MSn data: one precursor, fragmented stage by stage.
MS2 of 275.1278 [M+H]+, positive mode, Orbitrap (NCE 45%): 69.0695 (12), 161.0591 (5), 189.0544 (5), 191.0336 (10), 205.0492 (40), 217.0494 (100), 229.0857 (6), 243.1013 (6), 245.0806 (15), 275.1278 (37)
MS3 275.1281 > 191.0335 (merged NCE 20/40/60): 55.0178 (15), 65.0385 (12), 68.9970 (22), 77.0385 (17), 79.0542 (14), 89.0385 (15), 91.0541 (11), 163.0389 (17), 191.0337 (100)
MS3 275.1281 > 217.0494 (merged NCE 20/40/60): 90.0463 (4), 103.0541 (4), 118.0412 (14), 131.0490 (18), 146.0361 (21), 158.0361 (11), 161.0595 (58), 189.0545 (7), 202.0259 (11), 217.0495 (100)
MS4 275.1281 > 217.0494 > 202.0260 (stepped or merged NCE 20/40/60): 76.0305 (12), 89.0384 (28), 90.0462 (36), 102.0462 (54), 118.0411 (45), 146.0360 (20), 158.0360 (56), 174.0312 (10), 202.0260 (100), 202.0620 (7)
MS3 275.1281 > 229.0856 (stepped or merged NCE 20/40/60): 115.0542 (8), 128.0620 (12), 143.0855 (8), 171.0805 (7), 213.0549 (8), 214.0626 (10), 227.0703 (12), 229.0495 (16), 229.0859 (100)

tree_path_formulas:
C16H19O4+ -(C6H12)-> C10H7O4+
C16H19O4+ -(C4H10)-> C12H9O4+ -(CH3)-> C11H6O4+
C16H19O4+ -(C2H6O)-> C14H13O3+
Which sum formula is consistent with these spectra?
C16H18O4
Which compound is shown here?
Toddaculin
Structure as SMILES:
COc1c(CC=C(C)C)c(OC)cc2oc(=O)ccc12
